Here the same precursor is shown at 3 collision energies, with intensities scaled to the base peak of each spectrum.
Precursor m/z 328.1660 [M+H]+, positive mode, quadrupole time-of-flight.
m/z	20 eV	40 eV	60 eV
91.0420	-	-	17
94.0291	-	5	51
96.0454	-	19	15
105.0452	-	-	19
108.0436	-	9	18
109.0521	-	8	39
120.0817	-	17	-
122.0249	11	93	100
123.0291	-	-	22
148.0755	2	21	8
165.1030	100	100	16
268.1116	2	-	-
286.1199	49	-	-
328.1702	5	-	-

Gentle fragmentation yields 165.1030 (C9H13N2O+) as the main ion, while stronger fragmentation makes 122.0249 (C6H4NO2+) the main ion.
- Fragment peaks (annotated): 286.1199 C15H16N3O3+; 165.1030 C9H13N2O+; 148.0755 C9H10NO+; 122.0249 C6H4NO2+; 120.0817 C8H10N+; 109.0521 C6H7NO+; 108.0436 C6H6NO+; 105.0452 C6H5N2+
- Which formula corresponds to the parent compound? C18H21N3O3
- Elucidated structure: Oc1ncccc1C(=O)N(Cc1ccnc(OC(C)C)c1)C1CC1
